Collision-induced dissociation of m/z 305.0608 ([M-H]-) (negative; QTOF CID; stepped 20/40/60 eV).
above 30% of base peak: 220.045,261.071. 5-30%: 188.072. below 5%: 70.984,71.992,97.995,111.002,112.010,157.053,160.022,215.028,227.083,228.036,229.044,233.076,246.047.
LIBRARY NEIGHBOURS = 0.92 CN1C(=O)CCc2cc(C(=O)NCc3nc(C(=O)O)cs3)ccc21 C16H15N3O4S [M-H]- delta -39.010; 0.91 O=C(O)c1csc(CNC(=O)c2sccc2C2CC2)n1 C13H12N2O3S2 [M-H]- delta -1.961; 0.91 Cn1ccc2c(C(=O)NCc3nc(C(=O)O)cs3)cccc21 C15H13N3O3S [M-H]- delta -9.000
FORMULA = C14H14N2O4S
FRAGMENTS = 261.071 C13H13N2O2S-; 246.047 C12H10N2O2S-
SMILES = COCc1cccc(C(=O)NCc2nc(C(=O)O)cs2)c1
